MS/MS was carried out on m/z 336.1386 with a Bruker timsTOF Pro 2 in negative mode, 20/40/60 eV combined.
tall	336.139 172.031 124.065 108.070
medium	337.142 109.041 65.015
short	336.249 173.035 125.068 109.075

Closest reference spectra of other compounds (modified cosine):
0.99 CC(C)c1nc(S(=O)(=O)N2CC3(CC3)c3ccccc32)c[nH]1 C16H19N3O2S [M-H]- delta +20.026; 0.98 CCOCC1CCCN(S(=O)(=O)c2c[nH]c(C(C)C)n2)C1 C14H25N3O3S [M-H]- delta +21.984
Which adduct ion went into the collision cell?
[M-H]-
Molecular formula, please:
C16H23N3O3S
Q: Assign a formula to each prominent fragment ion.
172.031 C6H8N2O2S-, 108.070 C6H8N2-, 65.015 C3HN2-
Deduced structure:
CCC(O)CN(c1ccccc1)S(=O)(=O)c1c[nH]c(C(C)C)n1
